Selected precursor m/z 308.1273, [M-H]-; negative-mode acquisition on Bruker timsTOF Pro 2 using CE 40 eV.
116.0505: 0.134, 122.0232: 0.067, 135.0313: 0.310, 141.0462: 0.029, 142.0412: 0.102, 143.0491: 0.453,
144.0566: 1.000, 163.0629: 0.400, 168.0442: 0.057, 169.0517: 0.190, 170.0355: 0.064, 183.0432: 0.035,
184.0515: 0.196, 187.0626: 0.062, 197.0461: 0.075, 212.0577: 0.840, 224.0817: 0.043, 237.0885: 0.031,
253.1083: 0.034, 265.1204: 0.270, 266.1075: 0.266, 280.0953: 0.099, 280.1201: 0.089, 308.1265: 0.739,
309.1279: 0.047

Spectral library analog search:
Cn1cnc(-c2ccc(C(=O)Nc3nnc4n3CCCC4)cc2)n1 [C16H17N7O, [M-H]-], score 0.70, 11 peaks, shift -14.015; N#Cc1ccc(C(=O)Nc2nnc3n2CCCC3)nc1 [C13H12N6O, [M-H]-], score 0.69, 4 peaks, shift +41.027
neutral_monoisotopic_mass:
309.1338
Formulas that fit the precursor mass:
C14H19F4NO2 (-2.0 ppm), C15H15N7O (+2.5 ppm), C13H20N5O2P (-2.9 ppm), C7H19F4N7S (-4.2 ppm); 35 CHNOPSFCl formulas within 10 ppm
Empirical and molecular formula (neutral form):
C15H15N7O
Report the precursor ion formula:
C15H14N7O-
What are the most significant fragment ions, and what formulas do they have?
280.0953 C13H10N7O-, 197.0461 C10H5N4O-, 184.0515 C10H6N3O-, 169.0517 C9H5N4-, 163.0629 C7H7N4O-, 144.0566 C8H6N3-, 142.0412 C8H4N3-, 135.0313 C5H3N4O-
Deduced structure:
n1cnc(-c2cccc(C(=O)Nc3nnc4n3CCCC4)c2)[nH]1
